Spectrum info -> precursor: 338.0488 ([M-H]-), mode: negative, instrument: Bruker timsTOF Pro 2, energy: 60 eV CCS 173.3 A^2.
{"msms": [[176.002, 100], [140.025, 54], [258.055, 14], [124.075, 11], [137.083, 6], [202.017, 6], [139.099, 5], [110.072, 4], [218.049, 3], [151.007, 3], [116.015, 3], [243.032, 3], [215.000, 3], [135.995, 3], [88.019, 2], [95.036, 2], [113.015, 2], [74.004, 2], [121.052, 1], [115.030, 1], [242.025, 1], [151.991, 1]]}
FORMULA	C13H14ClN5O2S
SMILES	CC(C)c1nc(NS(=O)(=O)c2cccc(Cl)c2C#N)n(C)n1
